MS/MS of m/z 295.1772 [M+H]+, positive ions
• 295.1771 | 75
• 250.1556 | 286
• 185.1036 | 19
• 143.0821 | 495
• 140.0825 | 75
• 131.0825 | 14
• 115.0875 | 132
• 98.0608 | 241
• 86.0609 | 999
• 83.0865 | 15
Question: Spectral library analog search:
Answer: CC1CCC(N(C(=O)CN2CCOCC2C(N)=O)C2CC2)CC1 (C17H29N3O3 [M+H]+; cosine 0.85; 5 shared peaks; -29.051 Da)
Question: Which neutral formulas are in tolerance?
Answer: C11H23FN4O4 (-1.4 ppm), C14H22N4O3 (+2.5 ppm), C13H27ClN2O3 (-3.7 ppm), C9H23ClN8O (+5.4 ppm), C13H26O7 (+7.0 ppm); 14 CHNOPSFCl formulas within 10 ppm
Question: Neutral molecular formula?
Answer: C14H22N4O3
Question: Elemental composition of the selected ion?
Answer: C14H23N4O3+
Question: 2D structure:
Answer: NC(=O)C1COCCN1Cc1noc(C2CCCCC2)n1
Question: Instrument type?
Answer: Bruker timsTOF Pro 2
Question: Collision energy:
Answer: stepped 20/40/60 eV
Question: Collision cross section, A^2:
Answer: 173.0
